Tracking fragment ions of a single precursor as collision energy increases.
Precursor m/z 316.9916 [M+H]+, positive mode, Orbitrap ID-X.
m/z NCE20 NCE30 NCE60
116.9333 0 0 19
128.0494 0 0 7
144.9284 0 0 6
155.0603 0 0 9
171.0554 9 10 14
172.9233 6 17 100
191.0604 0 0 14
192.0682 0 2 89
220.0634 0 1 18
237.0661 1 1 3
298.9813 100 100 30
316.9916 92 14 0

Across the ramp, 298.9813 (C14H8BrN2O+) is the base peak at the low end and 172.9233 (C5H2BrO2+) at the high end.
Q: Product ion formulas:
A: 298.9813 C14H8BrN2O+; 220.0634 C14H8N2O+; 192.0682 C13H8N2+; 191.0604 C13H7N2+; 172.9233 C5H2BrO2+; 171.0554 C10H7N2O+; 116.9333 C3H2Br+
Q: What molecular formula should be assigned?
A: C14H9BrN2O2
Q: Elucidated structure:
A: O=C(Nc1cccc2cccnc12)c1ccc(Br)o1
